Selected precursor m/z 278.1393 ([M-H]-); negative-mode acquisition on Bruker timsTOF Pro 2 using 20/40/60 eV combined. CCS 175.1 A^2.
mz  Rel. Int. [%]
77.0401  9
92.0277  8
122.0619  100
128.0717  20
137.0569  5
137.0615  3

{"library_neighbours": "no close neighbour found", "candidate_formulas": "C10H22ClN5O2 (+1.3 ppm), C15H21NO4 (-1.7 ppm), C13H26FNS2 (-8.9 ppm); 14 CHNOPSFCl formulas within 10 ppm", "formula": "C15H21NO4", "smiles": "CC(O)(C(=O)NCc1ccc(OCCO)cc1)C1CC1"}
